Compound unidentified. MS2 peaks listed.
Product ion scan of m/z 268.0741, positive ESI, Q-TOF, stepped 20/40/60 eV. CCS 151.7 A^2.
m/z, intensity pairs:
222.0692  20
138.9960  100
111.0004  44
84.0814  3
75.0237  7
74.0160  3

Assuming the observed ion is [M+H]+, M is 268.0741 - 1.0073 = 267.0668 Da.
10 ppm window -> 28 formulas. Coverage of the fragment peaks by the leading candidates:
C13H14ClNO3 +2.3 ppm, 100%
C12H14NO4P +2.9 ppm, 100%
C11H13N3O3S -3.5 ppm, 100%
C11H10FN3O4 +4.8 ppm, 100%
C11H11ClFN5 -7.0 ppm, 100%
Fragment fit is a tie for C13H14ClNO3 and C12H14NO4P. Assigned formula C13H14ClNO3 (+2.3 ppm, RDBE 7).
Fragment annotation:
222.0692 C12H13ClNO+, loss of formic acid (or H2O + CO) (CH2O2)
138.9960 C7H4ClO+, loss of C6H11NO2
111.0004 C6H4Cl+, loss of C7H11NO3
75.0237 C6H3+, loss of C7H12ClNO3
74.0160 C6H2+, loss of C7H13ClNO3
Solution: 1-(2-chlorobenzamido)cyclopentane-1-carboxylic acid (C13H14ClNO3), SMILES O=C(NC1(C(=O)O)CCCC1)c1ccccc1Cl.
